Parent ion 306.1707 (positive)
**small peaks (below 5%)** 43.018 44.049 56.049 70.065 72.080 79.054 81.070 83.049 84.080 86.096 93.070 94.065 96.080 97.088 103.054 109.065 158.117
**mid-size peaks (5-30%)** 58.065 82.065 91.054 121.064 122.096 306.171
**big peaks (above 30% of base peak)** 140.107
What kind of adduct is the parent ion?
[M+H]+
Formulas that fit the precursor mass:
C10H20F5N5 (-1.5 ppm), C18H19N5 (-2.0 ppm), C17H23NO4 (+2.3 ppm), C15H25F2NOS (+3.1 ppm); 7 CHNOPSFCl formulas within 5 ppm
Determine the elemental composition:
C17H23NO4
Key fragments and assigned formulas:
140.107 C8H14NO+, 122.096 C8H12N+, 121.064 C8H9O+, 91.054 C7H7+, 82.065 C5H8N+
Name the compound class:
Alkaloids and derivatives > Tropane alkaloids
Classification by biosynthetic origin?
Alkaloids; Ornithine alkaloids
Please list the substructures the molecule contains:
ester; alcohol; tertiary amine; benzene ring; piperidine; pyrrolidine
Record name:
anisodamine
Inferred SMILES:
c1ccccc1C(CO)C(=O)OC1CC2CC(O)C(C1)N2C
Occurs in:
Hyoscyamus albus, Anisodus tanguticus and 9 more
MS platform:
Orbitrap ID-X
Collision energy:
NCE 45%
